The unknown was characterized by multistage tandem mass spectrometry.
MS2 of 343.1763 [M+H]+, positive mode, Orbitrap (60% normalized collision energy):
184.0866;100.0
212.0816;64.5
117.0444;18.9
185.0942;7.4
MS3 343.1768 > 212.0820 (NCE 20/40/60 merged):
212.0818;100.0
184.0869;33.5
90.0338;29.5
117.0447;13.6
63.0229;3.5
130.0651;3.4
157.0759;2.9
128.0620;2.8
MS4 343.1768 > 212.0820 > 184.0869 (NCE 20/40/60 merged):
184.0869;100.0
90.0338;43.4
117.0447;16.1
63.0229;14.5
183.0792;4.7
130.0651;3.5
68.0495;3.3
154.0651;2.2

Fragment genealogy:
C18H23N4O3+ -(C6H13NO2)-> C12H10N3O+ -(CO)-> C11H10N3+
Formula	C18H22N4O3
Smiles	O=C(c1ccc(-c2n[nH]c(C3CC3)n2)cc1)N1CCOCC1CCO
